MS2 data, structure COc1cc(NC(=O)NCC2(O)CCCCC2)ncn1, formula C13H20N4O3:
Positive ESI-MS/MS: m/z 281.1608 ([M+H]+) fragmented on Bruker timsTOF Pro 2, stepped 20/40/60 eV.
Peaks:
strong (>30%): 263.151 169.073 152.046 126.067
medium (5-30%): 281.162 112.113 111.020 95.087 85.041
weak (<5%): 130.124 99.056 93.071 68.015
